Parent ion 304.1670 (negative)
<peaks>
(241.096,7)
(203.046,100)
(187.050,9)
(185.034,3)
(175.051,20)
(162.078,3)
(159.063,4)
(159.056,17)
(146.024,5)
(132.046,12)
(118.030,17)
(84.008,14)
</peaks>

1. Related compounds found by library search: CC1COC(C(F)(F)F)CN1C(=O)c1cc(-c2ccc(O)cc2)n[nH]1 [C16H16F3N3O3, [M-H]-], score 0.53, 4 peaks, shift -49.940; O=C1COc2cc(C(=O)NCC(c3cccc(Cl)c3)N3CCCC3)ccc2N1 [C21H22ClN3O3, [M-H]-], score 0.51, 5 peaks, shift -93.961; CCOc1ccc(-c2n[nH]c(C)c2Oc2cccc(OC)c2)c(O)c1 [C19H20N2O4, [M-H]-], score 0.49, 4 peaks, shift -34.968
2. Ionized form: [M-H]-
3. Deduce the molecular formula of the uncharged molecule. C16H23N3O3
4. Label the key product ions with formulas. 203.046 C10H7N2O3-, 175.051 C9H7N2O2-, 159.056 C9H7N2O-, 118.030 C7H4NO-, 84.008 C3H2NO2-
5. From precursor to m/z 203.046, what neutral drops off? C6H15N
6. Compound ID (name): 1-[3-(4-hydroxy-3,3-dimethylpyrrolidine-1-carbonyl)phenyl]-3,3-dimethylurea
7. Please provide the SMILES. CN(C)C(=O)Nc1cccc(C(=O)N2CC(O)C(C)(C)C2)c1
8. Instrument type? Bruker timsTOF Pro 2
9. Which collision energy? 40 eV
10. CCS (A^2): 175.4
